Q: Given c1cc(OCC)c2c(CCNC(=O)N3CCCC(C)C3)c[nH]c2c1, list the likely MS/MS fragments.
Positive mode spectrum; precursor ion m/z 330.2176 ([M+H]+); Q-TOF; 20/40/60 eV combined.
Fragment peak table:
Big peaks: 100.113 [C6H14N+], 126.092 [C7H12NO+], 160.076 [C10H10NO+], 188.108 [C12H14NO+], 330.218 [C19H28N3O2+]. Mid-size peaks: 83.086 [C6H11+], 84.082 [C5H10N+], 98.097 [C6H12N+], 115.055 [C9H7+], 130.066 [C9H8N+], 131.074 [C9H9N+], 132.081 [C9H10N+], 144.082 [C10H10N+], 159.069 [C10H9NO+], 160.113 [C11H14N+], 231.113 [C13H15N2O2+].
Ion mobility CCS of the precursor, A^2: 172.9
